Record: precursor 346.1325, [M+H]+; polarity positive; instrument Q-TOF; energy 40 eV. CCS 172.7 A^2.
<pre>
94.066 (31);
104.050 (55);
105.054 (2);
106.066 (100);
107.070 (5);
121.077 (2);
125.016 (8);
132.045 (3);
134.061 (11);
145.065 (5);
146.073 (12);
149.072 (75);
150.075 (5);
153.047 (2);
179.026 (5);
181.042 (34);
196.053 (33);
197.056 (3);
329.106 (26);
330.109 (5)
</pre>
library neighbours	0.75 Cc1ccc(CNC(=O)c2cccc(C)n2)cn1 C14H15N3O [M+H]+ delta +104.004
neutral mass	345.1244
candidate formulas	C10H22Cl2FN7O (+1.5 ppm), C16H19N5O2S (-2.1 ppm), C18H20ClN3O2 (+2.4 ppm), C11H25ClN3O5P (+9.2 ppm), C8H15F4N9O2 (-9.4 ppm); 65 CHNOPSFCl formulas within 10 ppm
formula	C18H20ClN3O2
precursor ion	C18H21ClN3O2+
fragments	196.053 C10H11ClNO+, 181.042 C10H10ClO+, 149.072 C8H9N2O+, 106.066 C7H8N+, 104.050 C7H6N+
smiles	NC(Cc1ccncc1)C(=O)NC1CCCOc2cc(Cl)ccc21
name	(2S)-2-amino-N-(8-chloro-2,3,4,5-tetrahydro-1-benzoxepin-5-yl)-3-(pyridin-4-yl)propanamide
